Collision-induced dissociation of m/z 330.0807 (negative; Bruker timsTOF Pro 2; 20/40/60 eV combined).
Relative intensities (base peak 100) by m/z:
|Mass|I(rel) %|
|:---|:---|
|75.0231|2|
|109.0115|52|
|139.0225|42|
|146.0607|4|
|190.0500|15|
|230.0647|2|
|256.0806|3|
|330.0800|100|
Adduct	[M-H]-
Formula	C17H17NO4S
Smiles	O=C(O)c1cccc(CCNC(=O)c2cc3c(s2)CCOC3)c1
